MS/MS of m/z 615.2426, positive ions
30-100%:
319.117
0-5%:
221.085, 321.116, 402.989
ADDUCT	[2M+Na]+
NEUTRAL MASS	296.1273
FORMULA	C16H16N4O2
INSTRUMENT	Bruker timsTOF Pro 2
COLLISION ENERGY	40 eV
CCS	236.3
